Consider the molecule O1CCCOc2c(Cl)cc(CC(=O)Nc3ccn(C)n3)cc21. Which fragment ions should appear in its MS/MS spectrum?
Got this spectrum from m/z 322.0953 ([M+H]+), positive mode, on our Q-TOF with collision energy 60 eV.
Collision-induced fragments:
75.023 145
77.039 336
81.045 102
83.048 138
98.072 496
105.070 133
111.000 199
113.015 76
115.055 83
116.061 59
138.995 151
141.011 73
157.006 412
169.006 999
197.037 60
Collision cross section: 178.4
